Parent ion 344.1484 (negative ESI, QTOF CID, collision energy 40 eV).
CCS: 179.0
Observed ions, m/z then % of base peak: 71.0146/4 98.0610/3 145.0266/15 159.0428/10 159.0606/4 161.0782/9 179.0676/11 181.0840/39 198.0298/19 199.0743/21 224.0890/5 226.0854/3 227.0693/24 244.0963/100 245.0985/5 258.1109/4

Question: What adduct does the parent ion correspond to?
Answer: [M-H]-
Question: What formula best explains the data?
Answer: C17H22F3NO3
Question: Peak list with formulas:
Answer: 244.0963 C12H13F3NO-; 227.0693 C12H10F3O-; 224.0890 C12H12F2NO-; 199.0743 C11H10F3-; 198.0298 C10H5F3O-; 179.0676 C11H9F2-; 159.0428 C8H6F3-; 145.0266 C7H4F3-
Question: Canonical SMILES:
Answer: CCC(Cc1ccc(C(F)(F)F)cc1)C(=O)NCC1(O)CCOC1
